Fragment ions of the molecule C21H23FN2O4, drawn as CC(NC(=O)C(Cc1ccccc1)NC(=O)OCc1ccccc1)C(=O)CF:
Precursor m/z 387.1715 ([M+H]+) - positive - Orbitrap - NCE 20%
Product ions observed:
strong (>30%): 91.0539 210.1279
medium (5-30%): 343.1824
weak (<5%): 196.1130
